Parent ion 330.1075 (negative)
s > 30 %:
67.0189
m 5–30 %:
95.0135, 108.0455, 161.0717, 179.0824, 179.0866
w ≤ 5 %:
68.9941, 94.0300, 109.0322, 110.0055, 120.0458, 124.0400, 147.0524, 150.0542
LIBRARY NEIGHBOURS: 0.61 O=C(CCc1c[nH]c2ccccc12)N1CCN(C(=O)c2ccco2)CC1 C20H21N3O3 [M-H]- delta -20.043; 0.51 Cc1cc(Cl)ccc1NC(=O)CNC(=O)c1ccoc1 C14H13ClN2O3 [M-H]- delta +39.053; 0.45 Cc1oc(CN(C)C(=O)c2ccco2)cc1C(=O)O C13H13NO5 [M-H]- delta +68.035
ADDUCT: [M-H]-
FORMULA: C14H16F3N3O3
PRECURSOR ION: C14H15F3N3O3-
GROUPS: amide; urea; piperazine; furan; trifluoromethyl
SMILES: O=C(NC1(C(F)(F)F)CC1)N1CCN(C(=O)c2ccco2)CC1
INSTRUMENT: Bruker timsTOF Pro 2
COLLISION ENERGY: 60 eV
CCS: 174.8
